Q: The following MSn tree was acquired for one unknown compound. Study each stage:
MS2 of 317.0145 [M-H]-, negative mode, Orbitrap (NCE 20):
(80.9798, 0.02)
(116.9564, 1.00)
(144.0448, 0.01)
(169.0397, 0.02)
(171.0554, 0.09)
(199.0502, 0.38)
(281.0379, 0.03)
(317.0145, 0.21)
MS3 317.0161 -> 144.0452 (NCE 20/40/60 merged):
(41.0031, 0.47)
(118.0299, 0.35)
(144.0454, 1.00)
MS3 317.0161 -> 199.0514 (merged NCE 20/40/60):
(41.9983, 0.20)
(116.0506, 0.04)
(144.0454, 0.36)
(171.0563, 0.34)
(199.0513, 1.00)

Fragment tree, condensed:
C15H10ClN2O2S- -(C6H4ClNOS)-> C9H6NO-
C15H10ClN2O2S- -(C4H3ClS)-> C11H7N2O2-
Q: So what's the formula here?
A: C15H11ClN2O2S
Q: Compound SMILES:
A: O=C(NCc1cncc(-c2ccoc2)c1)c1ccc(Cl)s1
